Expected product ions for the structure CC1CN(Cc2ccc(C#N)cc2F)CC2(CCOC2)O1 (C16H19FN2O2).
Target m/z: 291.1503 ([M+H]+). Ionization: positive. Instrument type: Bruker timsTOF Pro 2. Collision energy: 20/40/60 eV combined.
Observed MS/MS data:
abundant (> 30 %): 134.041 [C8H5FN+]	221.109 [C12H14FN2O+]	291.151 [C16H20FN2O2+]
less abundant (5–30 %): 107.030 [C7H4F+]	191.098 [C11H12FN2+]
low abundance (≤ 5 %): 112.076 [C6H10NO+]	157.110 [C8H15NO2+]
